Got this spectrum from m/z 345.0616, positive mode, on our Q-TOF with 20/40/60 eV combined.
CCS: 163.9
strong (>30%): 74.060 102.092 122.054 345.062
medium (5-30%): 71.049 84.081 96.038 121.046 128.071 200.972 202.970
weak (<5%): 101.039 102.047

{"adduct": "[M+H]+", "formula": "C14H18BrFN2O2", "smiles": "CN(C(=O)NCCc1ccc(F)c(Br)c1)C1CCOC1"}
